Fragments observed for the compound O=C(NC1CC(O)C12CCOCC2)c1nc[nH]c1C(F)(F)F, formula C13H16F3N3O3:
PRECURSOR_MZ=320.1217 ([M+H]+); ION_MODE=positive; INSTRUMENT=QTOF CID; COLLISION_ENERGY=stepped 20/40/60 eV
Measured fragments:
idx	m/e	rel. int.
1	67.055	3
2	77.039	11
3	79.055	6
4	91.055	8
5	93.070	11
6	95.086	9
7	105.070	13
8	115.011	4
9	115.995	11
10	123.081	23
11	135.017	10
12	143.006	15
13	162.028	3
14	163.012	100
15	180.039	40
16	192.038	9
17	272.100	7
18	284.100	6
19	302.111	15
20	320.122	33
CCS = 164.3
